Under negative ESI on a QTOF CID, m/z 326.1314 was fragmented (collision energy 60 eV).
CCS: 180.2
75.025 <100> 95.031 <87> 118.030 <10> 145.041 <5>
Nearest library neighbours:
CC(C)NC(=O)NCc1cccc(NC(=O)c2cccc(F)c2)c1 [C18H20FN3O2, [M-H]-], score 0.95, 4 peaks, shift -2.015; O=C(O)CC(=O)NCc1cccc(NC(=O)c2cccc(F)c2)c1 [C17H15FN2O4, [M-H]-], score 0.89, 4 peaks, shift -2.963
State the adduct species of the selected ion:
[M-H]-
Neutral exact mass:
327.1383
Formulas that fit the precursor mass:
C18H18FN3O2 (+1.1 ppm), C8H16F3N9O2 (+2.4 ppm), C10H22FN5O4S (+3.1 ppm); 41 CHNOPSFCl formulas within 10 ppm
Molecular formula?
C18H18FN3O2
Which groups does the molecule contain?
amide, urea, benzene ring, aryl fluoride
Structure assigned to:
N-(3-{[(cyclopropylcarbamoyl)amino]methyl}phenyl)-3-fluorobenzamide
Molecular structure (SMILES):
O=C(NCc1cccc(NC(=O)c2cccc(F)c2)c1)NC1CC1
